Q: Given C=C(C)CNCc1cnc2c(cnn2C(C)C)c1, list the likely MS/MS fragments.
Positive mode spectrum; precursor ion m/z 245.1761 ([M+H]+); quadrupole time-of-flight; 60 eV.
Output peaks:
Abundant:
77.039 132.056 [C7H6N3+] 134.071 [C7H8N3+] 117.058 78.035 105.045 146.071 [C8H8N3+] 120.055 [C6H6N3+] 91.055 133.064 [C7H7N3+]
Less abundant:
103.054 119.050 [C6H5N3+] 94.041 107.061 80.050 119.061 92.049 115.055 90.034 79.055
Ion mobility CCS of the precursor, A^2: 161.6
